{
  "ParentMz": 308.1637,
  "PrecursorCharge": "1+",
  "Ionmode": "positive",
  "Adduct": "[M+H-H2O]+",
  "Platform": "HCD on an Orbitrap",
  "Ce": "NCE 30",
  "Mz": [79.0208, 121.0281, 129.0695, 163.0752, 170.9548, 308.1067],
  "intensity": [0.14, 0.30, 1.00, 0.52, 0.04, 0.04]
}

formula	C20H23NO3
rdbe	10
smiles	CC(C)Oc1ccc(C(=O)NCC2(O)Cc3ccccc3C2)cc1
